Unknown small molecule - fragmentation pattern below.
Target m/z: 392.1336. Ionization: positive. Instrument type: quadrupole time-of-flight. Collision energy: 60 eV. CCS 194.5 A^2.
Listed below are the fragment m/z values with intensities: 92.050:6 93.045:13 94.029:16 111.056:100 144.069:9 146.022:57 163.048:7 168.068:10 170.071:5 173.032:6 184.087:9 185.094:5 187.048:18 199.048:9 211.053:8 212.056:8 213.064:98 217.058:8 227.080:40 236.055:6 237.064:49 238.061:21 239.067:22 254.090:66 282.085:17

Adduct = [M+H]+
Formula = C18H16F3N5O2
Smiles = n1cc(C(F)(F)F)ccc1-n1nc(C)c(CC(=O)Nc2ncccc2O)c1C
